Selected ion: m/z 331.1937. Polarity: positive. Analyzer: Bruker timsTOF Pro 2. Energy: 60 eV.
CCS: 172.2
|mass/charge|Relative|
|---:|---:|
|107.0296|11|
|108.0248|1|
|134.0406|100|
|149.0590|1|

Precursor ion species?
[M+H]+
Empirical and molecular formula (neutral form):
C18H23FN4O
Key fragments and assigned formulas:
134.0406 C8H5FN+, 107.0296 C7H4F+
Propose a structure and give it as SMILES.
C1CN(Cc2ccc(F)cc2C#N)CCC1N1CCCC1C(N)=O
